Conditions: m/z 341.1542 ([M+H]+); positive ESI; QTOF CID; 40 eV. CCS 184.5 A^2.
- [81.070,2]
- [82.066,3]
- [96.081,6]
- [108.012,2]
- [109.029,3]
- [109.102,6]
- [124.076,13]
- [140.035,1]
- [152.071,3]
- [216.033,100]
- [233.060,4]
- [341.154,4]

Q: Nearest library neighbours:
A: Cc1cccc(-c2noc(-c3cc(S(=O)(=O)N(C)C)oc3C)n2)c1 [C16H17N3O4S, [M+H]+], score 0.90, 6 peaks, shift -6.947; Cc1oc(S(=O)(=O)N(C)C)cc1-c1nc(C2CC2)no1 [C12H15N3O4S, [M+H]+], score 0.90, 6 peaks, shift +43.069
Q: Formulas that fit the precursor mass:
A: C24H20O2 (+1.7 ppm), C12H23F2N4O3P (-1.9 ppm), C16H24N2O4S (+3.7 ppm), C12H24N2O9 (-3.7 ppm), C16H27ClF2OS (+8.8 ppm); 57 CHNOPSFCl formulas within 10 ppm
Q: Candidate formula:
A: C16H24N2O4S
Q: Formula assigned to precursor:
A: C16H25N2O4S+
Q: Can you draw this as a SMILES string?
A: Cc1oc(S(=O)(=O)N(C)C)cc1C(=O)N1CCC2CCCCC21
